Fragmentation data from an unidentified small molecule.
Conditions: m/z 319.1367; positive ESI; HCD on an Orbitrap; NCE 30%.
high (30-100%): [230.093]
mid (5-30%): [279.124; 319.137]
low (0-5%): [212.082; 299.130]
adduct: [M+H]+
neutral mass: 318.1292
precursor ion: C16H17F2N4O+
fragments: 279.124 C16H15N4O+
formula: C16H16F2N4O
rdbe: 10
groups: amide; benzene ring
smiles: O=C(NC1(C(F)F)CC1)c1nc(C2CC2)n(-c2ccccc2)n1
name: 5-cyclopropyl-N-[1-(difluoromethyl)cyclopropyl]-1-phenyl-1H-1,2,4-triazole-3-carboxamide
